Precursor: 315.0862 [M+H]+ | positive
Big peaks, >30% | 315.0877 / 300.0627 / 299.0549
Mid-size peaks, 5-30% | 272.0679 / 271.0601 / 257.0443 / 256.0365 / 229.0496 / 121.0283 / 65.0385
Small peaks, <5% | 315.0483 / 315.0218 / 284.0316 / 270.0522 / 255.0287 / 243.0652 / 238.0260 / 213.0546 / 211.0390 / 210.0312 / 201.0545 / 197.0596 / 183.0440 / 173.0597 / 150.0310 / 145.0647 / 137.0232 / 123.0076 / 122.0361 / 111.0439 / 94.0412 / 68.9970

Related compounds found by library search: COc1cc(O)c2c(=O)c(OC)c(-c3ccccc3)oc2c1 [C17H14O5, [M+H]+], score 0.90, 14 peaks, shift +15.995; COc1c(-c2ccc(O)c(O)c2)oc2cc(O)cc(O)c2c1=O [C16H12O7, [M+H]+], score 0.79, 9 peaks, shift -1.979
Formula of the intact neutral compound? C17H14O6
Can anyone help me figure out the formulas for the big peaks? 300.0627 C16H12O6+, 299.0549 C16H11O6+, 271.0601 C15H11O5+
What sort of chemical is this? Flavonoids
Natural-product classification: Shikimates and Phenylpropanoids; Flavonoids
What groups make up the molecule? phenol; methoxy; benzene ring
Report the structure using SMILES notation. COc1cc(O)c2c(=O)c(OC)c(-c3ccc(O)cc3)oc2c1
So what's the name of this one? Kumatakenin
Anyone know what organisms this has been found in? Glycyrrhiza glabra, Chiliadenus iphionoides and others
MS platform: Orbitrap ID-X, MSn scans merged into one pseudo-MS2
CE: merged NCE 20/40/45/60
